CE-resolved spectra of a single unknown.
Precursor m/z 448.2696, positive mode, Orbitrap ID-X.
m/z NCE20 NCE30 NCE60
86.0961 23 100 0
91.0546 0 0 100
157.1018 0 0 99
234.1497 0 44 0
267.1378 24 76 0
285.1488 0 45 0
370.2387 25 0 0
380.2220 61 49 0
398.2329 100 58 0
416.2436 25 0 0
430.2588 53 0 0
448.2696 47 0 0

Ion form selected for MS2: [M+H-H2O]+
Main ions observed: 430.2588 C25H36NO5+, 416.2436 C24H34NO5+, 398.2329 C24H32NO4+, 380.2220 C24H30NO3+, 370.2387 C23H32NO3+, 285.1488 C18H21O3+, 267.1378 C18H19O2+, 86.0961 C5H12N+
Which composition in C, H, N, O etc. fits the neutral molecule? C25H39NO7
Any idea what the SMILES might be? COC1CC(=O)C23C(=O)NC(CC(C)C)C2C(C)=C(C)C(OO)C3C=C(C)CCC(O)C1O
